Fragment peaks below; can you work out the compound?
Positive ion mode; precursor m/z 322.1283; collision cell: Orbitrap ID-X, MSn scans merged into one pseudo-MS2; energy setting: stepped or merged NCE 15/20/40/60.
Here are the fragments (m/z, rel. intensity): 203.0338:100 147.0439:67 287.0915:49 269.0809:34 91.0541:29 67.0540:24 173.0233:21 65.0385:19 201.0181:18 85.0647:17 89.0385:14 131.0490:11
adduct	[M+NH4]+
formula	C16H16O6
name	Heraclenol
smiles	CC(C)(O)C(O)COc1c2occc2cc2ccc(=O)oc12
